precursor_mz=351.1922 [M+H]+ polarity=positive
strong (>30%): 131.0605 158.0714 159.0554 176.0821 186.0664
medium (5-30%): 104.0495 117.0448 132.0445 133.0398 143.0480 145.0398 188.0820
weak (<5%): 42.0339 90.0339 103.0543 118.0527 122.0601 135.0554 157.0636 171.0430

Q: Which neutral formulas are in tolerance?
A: C11H26N8O3S (+0.2 ppm), C19H22N6O (-1.7 ppm), C14H22F4N6 (+2.0 ppm), C16H28F2N2O2S (+2.8 ppm), C21H31ClS (+4.1 ppm); 20 CHNOPSFCl formulas within 5 ppm
Q: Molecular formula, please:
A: C19H22N6O
Q: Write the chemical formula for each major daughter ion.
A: 188.0820 C10H10N3O+; 186.0664 C10H8N3O+; 176.0821 C9H10N3O+; 159.0554 C9H7N2O+; 158.0714 C9H8N3+; 133.0398 C7H5N2O+; 131.0605 C8H7N2+; 104.0495 C7H6N+
Q: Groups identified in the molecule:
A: amide, pyridine, piperidine, pyrazole
Q: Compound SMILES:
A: Cn1cc(-c2ncccc2C(=O)N2CCC(c3ccnn3C)CC2)cn1
Q: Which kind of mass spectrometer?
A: Orbitrap ID-X
Q: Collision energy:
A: NCE 60
